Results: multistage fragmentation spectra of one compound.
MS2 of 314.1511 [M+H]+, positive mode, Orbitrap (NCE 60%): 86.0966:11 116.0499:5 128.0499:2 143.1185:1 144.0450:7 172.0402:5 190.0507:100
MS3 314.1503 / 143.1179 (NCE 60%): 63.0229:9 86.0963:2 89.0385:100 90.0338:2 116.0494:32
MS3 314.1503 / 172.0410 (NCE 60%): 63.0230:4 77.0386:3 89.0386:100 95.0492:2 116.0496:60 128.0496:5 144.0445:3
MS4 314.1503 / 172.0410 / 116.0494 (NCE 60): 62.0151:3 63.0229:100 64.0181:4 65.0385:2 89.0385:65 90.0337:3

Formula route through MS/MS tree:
C17H20N3O3+, minus C10H5NO2 gives C7H15N2O+
1. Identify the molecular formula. C17H19N3O3
2. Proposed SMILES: CC1CCN(C(=O)CNC(=O)c2c[nH]c3ccccc3c2=O)C1
